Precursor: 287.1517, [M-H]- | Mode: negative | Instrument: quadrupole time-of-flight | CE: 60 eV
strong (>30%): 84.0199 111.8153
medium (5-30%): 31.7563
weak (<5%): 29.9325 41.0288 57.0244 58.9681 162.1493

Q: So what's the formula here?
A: C15H20N4O2
Q: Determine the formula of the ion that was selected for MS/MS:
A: C15H19N4O2-
Q: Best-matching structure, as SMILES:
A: c1cccc(CC(C)(C)C)c1C(=O)NCc1n[nH]c(=O)[nH]1
Q: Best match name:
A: 2-(2,2-dimethylpropyl)-N-[(5-oxo-4,5-dihydro-1H-1,2,4-triazol-3-yl)methyl]benzamide
